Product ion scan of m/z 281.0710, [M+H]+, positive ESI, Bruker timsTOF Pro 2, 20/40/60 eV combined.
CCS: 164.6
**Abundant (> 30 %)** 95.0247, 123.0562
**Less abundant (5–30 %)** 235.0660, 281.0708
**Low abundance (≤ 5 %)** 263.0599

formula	C11H12N4O3S
smiles	CCn1cc(C(=O)Nc2nc(CC(=O)O)cs2)cn1
